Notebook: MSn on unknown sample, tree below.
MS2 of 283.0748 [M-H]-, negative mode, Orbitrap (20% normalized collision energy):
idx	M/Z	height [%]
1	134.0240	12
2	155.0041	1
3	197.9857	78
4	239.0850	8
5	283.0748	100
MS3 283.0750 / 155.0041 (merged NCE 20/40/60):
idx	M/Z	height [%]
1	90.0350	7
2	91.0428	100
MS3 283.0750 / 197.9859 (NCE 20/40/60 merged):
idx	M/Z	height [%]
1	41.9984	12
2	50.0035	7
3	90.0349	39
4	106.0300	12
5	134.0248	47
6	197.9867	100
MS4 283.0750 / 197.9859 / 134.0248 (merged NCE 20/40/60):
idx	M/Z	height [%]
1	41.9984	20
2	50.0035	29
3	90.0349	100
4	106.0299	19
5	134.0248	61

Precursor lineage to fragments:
C12H15N2O4S-, minus C6H10NO2 gives C6H5NO2S-
C12H15N2O4S-, minus C5H11N gives C7H4NO4S-, minus O2S gives C7H4NO2-
Formula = C12H16N2O4S
Name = 2-[(piperidine-1-sulfonyl)amino]benzoic acid
Smiles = O=C(O)c1ccccc1NS(=O)(=O)N1CCCCC1
